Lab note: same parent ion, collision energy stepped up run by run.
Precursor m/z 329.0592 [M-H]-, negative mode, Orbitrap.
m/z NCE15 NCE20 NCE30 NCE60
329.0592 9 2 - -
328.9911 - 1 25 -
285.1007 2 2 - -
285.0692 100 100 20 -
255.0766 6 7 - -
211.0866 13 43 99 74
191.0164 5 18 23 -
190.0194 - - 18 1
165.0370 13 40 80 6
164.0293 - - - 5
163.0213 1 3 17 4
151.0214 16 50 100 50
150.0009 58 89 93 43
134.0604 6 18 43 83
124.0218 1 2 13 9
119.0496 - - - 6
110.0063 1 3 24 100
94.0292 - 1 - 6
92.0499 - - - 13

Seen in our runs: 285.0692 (C15H13N2O2S-) tops the low-energy scan, 110.0063 (C5H4NS-) tops the high-energy scan.
Fragmentation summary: 285.0692 C15H13N2O2S-, 191.0164 C10H7O2S-, 151.0214 C8H7OS-, 150.0009 C7H4NOS-, 134.0604 C8H8NO-, 124.0218 C6H6NS-, 110.0063 C5H4NS-, 92.0499 C6H6N-. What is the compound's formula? C16H14N2O4S. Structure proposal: c1cnc(SCC(=O)Nc2ccc(C(C)=O)cc2)c(C(=O)O)c1. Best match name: 2-{[2-(4-acetylanilino)-2-oxoethyl]sulfanyl}nicotinic acid.
